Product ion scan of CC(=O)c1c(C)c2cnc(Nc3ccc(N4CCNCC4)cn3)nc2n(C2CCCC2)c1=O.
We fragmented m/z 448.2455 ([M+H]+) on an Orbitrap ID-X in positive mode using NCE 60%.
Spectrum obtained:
380.183 71; 362.172 31; 319.131 34; 298.130 30; 201.077 33; 162.103 64; 83.060 100; 56.050 29.
